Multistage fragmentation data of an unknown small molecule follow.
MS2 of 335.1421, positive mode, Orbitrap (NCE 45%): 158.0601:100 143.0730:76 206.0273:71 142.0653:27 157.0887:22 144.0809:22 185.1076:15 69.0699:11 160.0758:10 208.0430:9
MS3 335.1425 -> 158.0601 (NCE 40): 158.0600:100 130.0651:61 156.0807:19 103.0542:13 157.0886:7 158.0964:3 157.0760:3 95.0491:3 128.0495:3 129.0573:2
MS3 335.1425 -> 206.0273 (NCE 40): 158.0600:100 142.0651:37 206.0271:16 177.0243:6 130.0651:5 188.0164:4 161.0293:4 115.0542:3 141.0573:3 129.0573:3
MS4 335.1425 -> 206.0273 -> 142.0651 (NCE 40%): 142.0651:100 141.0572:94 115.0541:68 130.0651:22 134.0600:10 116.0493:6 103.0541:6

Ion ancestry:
C17H23N2O3S+ -(C7H15NO)-> C10H8NO2S+ -(O2S)-> C10H8N+
adduct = [M+H]+
formula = C17H22N2O3S
smiles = CCC1(C)COCCN1S(=O)(=O)c1c(C)ccc2ncccc12
name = 5-[(3-ethyl-3-methylmorpholin-4-yl)sulfonyl]-6-methylquinoline
